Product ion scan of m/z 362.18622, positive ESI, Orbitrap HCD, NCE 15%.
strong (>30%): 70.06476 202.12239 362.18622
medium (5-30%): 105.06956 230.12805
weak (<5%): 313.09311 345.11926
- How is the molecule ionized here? [M+H]+
- Suggest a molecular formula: C22H23N3O2
- Can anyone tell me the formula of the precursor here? C22H24N3O2+
- What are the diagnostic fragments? 70.06476 = pyrrolinium (proline/pyrrolidine immonium)
- Structure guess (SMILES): Cc1cccc(-c2noc(C3CCCN3C(=O)C(C)c3ccccc3)n2)c1
- Exam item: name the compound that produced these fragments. 1-{2-[3-(3-METHYLPHENYL)-1,2,4-OXADIAZOL-5-YL]PYRROLIDIN-1-YL}-2-PHENYLPROPAN-1-ONE
